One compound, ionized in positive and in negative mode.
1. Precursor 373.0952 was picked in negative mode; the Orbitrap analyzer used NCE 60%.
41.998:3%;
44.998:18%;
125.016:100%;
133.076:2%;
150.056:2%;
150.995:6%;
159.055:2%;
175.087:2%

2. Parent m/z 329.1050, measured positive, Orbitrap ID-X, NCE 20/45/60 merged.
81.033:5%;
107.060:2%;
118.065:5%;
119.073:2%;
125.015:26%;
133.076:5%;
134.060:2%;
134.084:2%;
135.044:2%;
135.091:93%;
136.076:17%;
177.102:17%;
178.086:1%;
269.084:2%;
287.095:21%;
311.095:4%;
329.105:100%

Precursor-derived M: 328.0970 from 373.0952 as [M+HCOO]-, 328.0977 from 329.1050 as [M+H]+.
{"formula": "C18H17ClN2O2", "fragments": "from the [M+H]+ precursor, 287.095 C16H16ClN2O+; 177.102 C10H13N2O+; 136.076 C8H10NO+; 135.091 C8H11N2+; 125.015 C7H6Cl+", "smiles": "CC(=O)N1CCc2ccc(NC(=O)Cc3ccc(Cl)cc3)cc21"}
